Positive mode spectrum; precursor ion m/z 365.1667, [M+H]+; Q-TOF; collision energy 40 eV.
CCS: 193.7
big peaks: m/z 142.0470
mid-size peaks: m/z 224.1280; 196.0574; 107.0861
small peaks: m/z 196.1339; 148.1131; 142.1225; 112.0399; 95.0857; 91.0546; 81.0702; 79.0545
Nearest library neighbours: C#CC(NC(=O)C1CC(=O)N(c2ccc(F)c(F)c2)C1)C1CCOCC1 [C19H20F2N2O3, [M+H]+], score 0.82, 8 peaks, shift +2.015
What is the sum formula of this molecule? C19H22F2N2O3
Elemental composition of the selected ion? C19H23F2N2O3+
Assign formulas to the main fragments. 224.1280 C12H18NO3+, 196.0574 C10H8F2NO+, 142.0470 C7H6F2N+, 91.0546 C7H7+, 79.0545 C6H7+
Elucidated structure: O=C(C1CC(=O)N(c2cc(F)cc(F)c2)C1)N1CC(C2CCOCC2)C1
